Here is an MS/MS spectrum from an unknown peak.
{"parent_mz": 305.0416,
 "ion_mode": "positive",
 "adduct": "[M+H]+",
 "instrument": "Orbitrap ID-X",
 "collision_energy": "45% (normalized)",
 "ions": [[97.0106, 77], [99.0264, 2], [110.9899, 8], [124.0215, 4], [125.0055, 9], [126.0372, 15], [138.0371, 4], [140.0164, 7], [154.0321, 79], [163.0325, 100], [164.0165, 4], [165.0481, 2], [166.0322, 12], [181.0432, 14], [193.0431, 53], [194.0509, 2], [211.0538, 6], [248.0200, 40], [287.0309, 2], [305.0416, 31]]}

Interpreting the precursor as [M+H]+ gives M = 305.0416 - 1.0073, i.e. 304.0343 Da.
Got 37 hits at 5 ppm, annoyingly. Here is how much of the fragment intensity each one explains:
C6H14ClFN6OS2 +0.1 ppm, 93%
C8H11F3N2O5S +0.8 ppm, 91%
C14H12N2O2S2 +1.0 ppm, 100%
C11H13FN2O3S2 -2.8 ppm, 90%
C9H7F3N6OS -3.6 ppm, 90%
best_formula=C14H12N2O2S2 ppm_error=+1.0 rdbe=10
Reading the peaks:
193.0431 C9H9N2OS+, loss of C5H4OS
181.0432 C8H9N2OS+, loss of C6H4OS
164.0165 C8H6NOS+, loss of C6H7NOS
163.0325 C8H7N2S+, loss of C6H6O2S
125.0055 C6H5OS+, loss of C8H8N2OS
110.9899 C5H3OS+, loss of C9H10N2OS
97.0106 C5H5S+, loss of C9H8N2O2S
Confirmed: Cc1sc2ncn(CC(=O)c3cccs3)c(=O)c2c1C (C14H12N2O2S2).
